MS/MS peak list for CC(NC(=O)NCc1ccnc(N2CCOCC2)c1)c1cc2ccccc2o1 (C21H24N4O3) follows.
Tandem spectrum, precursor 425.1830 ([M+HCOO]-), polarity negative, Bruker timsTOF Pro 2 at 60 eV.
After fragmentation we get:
mz        rel_int
160.077   100
119.051   85
96.033    19
177.103   9
144.042   4
143.048   4
107.050   3
144.045   3
